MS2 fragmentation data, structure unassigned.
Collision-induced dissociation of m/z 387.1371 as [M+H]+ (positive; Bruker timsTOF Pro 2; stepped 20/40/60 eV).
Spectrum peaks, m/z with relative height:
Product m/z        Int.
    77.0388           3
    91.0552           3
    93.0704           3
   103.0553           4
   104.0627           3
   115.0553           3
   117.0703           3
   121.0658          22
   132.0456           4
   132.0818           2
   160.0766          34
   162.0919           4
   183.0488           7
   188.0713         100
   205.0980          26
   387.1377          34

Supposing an [M+H]+ ion, M works out to 387.1371 - 1.0073 = 386.1298 Da.
formula_candidates=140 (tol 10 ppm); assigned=C20H22N2O4S; error=-0.5 ppm; rdbe=11
Assign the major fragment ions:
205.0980 C11H13N2O2+, loss of C9H10O2S
188.0713 C11H10NO2+, loss of C9H13NO2S
183.0488 C9H11O2S+, loss of C11H12N2O2
162.0919 C10H12NO+, loss of C10H11NO3S
160.0766 C10H10NO+, loss of C10H13NO3S
132.0456 C8H6NO+, loss of C12H17NO3S
104.0627 C8H8+, loss of C12H15N2O4S
103.0553 C8H7+, loss of C12H16N2O4S
Matched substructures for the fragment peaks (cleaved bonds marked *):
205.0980 *NC(=O)c1cccc(N2CCCC2=O)c1
188.0713 *C(=O)c1cccc(N2CCCC2=O)c1
183.0488 *C(C)c1ccc(S(C)(=O)=O)cc1
162.0919 *c1cccc(N2CCCC2=O)c1
Formula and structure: C20H22N2O4S; c1(N2CCCC2=O)cccc(C(=O)NC(C)c2ccc(S(C)(=O)=O)cc2)c1
Note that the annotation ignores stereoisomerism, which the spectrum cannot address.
